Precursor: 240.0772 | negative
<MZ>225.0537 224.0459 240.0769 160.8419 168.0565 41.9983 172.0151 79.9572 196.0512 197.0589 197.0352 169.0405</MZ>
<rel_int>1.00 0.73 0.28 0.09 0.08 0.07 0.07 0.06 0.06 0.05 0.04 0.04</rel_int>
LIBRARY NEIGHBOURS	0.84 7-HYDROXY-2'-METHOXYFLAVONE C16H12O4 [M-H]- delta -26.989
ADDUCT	[M-H]-
FORMULA	C13H11N3O2
FRAGMENTS	225.0537 C12H7N3O2-; 224.0459 C12H6N3O2-; 168.0565 C10H6N3-
NEUTRAL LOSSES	CH3 (a methyl radical) to 225.0537
GROUPS	lactam; methoxy; benzene ring; imidazole
SMILES	COc1ccc2c(c1)C(=Cc1cnc[nH]1)C(=O)N2
INSTRUMENT	Orbitrap ID-X, MSn scans merged into one pseudo-MS2
COLLISION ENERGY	merged NCE 20/30/40/60
